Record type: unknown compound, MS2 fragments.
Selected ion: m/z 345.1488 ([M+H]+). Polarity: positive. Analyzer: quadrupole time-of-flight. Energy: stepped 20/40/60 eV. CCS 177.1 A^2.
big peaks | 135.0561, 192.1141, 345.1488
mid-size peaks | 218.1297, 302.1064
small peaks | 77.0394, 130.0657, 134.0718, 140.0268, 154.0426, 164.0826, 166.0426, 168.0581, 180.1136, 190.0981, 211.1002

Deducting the [M+H]+ adduct from the precursor gives 345.1488 - 1.0073 = 344.1415 Da.
formula_candidates=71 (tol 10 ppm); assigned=C18H21ClN4O; error=+3.3 ppm; rdbe=10
Key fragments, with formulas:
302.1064 C16H17ClN3O+, loss of C2H5N
218.1297 C12H16N3O+, loss of C6H6ClN
211.1002 C11H16ClN2+, loss of C7H6N2O
166.0426 C9H9ClN+, loss of C9H13N3O
154.0426 C8H9ClN+, loss of C10H13N3O
135.0561 C7H7N2O+, loss of C11H15ClN2
134.0718 C7H8N3+, loss of C11H14ClNO
130.0657 C9H8N+, loss of C9H14ClN3O
77.0394 C6H5+, loss of C12H17ClN4O; phenyl
Which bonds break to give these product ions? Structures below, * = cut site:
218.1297 *CCCN(CC*)C(=O)c1n[nH]c2c1CCC2
211.1002 *N1CCCN(c2ccccc2Cl)CC1
135.0561 *C(=O)c1n[nH]c2c1CCC2
77.0394 *c1ccccc1*
Conclusion: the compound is C1CCc2[nH]nc(C(=O)N3CCCN(c4ccccc4Cl)CC3)c21, formula C18H21ClN4O.
